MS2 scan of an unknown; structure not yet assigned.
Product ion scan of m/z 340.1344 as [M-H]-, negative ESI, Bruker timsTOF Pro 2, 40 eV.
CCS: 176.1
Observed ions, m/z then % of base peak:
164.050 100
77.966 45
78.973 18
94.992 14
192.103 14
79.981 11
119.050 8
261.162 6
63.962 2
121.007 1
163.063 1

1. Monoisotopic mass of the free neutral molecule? 341.1409
2. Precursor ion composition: C15H22N3O4S-
3. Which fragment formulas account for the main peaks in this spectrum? 164.050 C4H10N3O2S-; 78.973 HNO2S-; 77.966 NO2S-
4. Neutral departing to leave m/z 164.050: C11H12O2
5. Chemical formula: C15H23N3O4S
6. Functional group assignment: amide; sulfonamide; benzene ring; piperazine
7. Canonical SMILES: CCOc1ccc(CCC(=O)N2CCN(S(N)(=O)=O)CC2)cc1
